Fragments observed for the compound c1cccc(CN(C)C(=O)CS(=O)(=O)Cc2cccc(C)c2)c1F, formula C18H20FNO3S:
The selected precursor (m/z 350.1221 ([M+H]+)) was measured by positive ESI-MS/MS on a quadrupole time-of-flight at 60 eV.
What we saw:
m/z	77.0388	79.0544	83.0292	103.0542	105.0701	109.0451	178.0784	183.0599	197.0769
height	27	23	8	19	100	55	3	6	3
Ion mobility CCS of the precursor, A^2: 173.9
